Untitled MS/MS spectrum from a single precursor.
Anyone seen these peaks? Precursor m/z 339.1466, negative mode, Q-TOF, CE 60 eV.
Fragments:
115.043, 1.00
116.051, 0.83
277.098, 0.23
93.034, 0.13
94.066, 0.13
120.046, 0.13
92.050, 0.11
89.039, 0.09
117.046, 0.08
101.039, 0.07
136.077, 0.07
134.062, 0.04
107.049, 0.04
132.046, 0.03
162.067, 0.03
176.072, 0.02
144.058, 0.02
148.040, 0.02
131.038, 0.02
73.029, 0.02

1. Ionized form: [M-H]-
2. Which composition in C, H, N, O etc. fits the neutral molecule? C18H20N4O3
3. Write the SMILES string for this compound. C(=O)(OC)C1CC12CCN(C(=O)c1nn[nH]c1-c1ccccc1)CC2
